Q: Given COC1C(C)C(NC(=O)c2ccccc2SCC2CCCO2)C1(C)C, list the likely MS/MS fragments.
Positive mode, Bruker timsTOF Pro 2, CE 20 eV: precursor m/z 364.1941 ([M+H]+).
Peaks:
87.044:21 127.112:4 137.006:10 203.053:3 221.064:4 278.122:100 280.128:12 364.195:46
